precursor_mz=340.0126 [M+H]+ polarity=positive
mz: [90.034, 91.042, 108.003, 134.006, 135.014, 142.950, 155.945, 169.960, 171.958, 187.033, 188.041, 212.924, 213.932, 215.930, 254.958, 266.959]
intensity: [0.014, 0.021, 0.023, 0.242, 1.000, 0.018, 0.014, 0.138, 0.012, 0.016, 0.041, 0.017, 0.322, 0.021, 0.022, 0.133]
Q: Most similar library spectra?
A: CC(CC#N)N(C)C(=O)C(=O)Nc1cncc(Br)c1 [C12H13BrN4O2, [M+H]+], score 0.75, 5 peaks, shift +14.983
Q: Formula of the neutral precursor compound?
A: C13H14BrN3OS
Q: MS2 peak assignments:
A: 266.959 C10H8BrN2S+, 188.041 C10H8N2S+
Q: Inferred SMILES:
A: CC(=O)N(C)CCc1nc(-c2ccc(Br)cn2)cs1
Q: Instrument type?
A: Bruker timsTOF Pro 2
Q: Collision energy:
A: 60 eV
